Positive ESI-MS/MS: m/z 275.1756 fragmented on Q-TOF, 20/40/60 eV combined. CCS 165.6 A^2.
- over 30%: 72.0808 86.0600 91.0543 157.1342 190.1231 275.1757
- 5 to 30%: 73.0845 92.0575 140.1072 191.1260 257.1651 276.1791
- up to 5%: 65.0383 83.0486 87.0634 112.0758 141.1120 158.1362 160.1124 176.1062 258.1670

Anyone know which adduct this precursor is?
[M+H-H2O]+
Chemical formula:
C16H24N2O3
Product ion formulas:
190.1231 C12H16NO+, 157.1342 C8H17N2O+, 91.0543 C7H7+, 86.0600 C4H8NO+, 72.0808 C4H10N+
Anything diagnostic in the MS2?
91.0543 = benzyl/tropylium
What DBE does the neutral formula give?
6
Structure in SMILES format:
CCCC(NC(=O)Cc1ccccc1)C(=O)NCC(C)O
